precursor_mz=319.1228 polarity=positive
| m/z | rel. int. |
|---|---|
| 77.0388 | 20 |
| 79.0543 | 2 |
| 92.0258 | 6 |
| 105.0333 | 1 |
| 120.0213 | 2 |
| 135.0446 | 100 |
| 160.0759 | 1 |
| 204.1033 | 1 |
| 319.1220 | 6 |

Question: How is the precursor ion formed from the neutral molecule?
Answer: [M+H]+
Question: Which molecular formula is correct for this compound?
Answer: C15H18N4O2S
Question: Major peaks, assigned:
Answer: 135.0446 C8H7O2+, 77.0388 C6H5+
Question: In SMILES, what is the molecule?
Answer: C1CN(C(=O)c2ccccc2OC)CCN1c1nc(C)ns1
Question: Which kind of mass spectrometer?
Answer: Bruker timsTOF Pro 2
Question: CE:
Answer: stepped 20/40/60 eV
Question: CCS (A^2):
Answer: 174.9
